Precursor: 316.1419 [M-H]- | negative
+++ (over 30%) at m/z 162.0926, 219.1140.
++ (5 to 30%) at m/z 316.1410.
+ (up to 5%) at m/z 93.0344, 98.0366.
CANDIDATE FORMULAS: C15H19N5O3 (+1.2 ppm), C12H23ClF3N3O (+3.2 ppm), C10H25F2N5S2 (-8.7 ppm); 31 CHNOPSFCl formulas within 10 ppm
FORMULA: C15H19N5O3
PRECURSOR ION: C15H18N5O3-
SMILES: c1cc(C(=O)N(C)Cc2n[nH]c(=O)[nH]2)ccc1N1CCOCC1
INSTRUMENT: Bruker timsTOF Pro 2
COLLISION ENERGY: 40 eV
CCS: 186.9
